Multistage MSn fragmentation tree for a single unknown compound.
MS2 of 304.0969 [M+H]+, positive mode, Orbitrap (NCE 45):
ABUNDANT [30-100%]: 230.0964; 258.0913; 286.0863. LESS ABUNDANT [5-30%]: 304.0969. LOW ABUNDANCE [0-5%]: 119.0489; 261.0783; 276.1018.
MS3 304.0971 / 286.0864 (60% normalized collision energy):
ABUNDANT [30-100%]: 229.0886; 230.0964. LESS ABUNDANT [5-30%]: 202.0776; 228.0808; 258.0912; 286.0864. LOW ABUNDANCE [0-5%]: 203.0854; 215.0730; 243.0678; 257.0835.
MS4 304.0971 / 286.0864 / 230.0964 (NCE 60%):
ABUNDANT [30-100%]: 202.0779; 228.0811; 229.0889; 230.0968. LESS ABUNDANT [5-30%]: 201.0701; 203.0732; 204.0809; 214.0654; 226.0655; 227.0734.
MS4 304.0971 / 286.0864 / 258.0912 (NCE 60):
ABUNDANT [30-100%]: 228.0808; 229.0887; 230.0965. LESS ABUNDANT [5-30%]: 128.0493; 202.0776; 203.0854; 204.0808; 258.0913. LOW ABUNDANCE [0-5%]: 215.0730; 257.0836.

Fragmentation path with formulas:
C19H14NO3+, minus H2O gives C19H12NO2+, minus C2O2 gives C17H12N+
C19H14NO3+, minus H2O gives C19H12NO2+, minus CO gives C18H12NO+
Predicted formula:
C19H13NO3
Structure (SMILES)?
Cc1ccc2cc(-c3nc4ccccc4cc3C(=O)O)oc2c1
